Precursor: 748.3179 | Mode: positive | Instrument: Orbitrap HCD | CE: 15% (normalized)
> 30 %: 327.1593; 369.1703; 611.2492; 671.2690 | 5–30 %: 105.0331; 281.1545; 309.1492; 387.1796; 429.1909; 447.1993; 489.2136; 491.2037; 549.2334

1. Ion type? [M+NH4]+
2. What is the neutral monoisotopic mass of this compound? 730.2837
3. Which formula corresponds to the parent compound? C37H46O15
4. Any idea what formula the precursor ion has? C37H50NO15+
5. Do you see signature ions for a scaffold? 105.0331 = benzoyl
6. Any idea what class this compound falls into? Organic acids and derivatives > Carboxylic acids and derivatives
7. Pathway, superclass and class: Terpenoids / Diterpenoids / Jatrophane diterpenoids
8. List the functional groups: ester; ketone; alcohol; benzene ring
9. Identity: Kansuinin A
10. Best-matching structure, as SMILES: C=C1C(OC(C)=O)C(OC(=O)c2ccccc2)C(OC(C)=O)C(C)(C)C2OC(O)(C(C)C2=O)C2(OC(C)=O)CC(C)C(OC(C)=O)C2C1OC(C)=O
11. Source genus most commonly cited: Euphorbia
